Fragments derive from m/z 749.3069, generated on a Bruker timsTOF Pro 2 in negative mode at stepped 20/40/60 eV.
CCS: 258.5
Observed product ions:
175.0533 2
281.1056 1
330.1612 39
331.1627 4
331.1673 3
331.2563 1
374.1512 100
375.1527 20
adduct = [2M-H]-
formula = C22H21N3O3
smiles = CC(C)(C)c1ccc2cc(C(=O)OCc3cc(=O)n4ccccc4n3)[nH]c2c1
